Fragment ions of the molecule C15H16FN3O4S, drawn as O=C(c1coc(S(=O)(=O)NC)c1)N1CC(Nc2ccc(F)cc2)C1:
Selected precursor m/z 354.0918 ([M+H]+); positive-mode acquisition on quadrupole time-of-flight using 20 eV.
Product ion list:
124.0562:4[C7H7FN+] 130.0660:2 135.0484:3 150.0722:100[C9H9FN+] 188.0018:62[C6H6NO4S+] 205.0281:3[C6H9N2O4S+] 243.0440:7[C9H11N2O4S+] 337.0647:3[C15H14FN2O4S+] 354.0924:32[C15H17FN3O4S+]
